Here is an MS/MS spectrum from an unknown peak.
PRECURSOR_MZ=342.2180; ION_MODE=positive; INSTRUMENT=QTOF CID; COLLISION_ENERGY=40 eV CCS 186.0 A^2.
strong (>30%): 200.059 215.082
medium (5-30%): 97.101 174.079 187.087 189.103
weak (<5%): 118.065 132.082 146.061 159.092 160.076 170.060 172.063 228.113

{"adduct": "[M+H]+", "neutral_mass": "341.2103", "precursor_ion": "C20H28N3O2+", "fragments": "215.082 C12H11N2O2+, 200.059 C11H8N2O2+, 189.103 C11H13N2O+, 187.087 C11H11N2O+, 174.079 C10H10N2O+", "formula": "C20H27N3O2", "rdbe": "9", "groups": "amide; methoxy; benzene ring; pyrazole", "smiles": "COc1ccccc1-c1nn(C)cc1C(=O)N(C)C1CCC(C)(C)C1", "name": "N-(3,3-dimethylcyclopentyl)-3-(2-methoxyphenyl)-N,1-dimethyl-1H-pyrazole-4-carboxamide"}
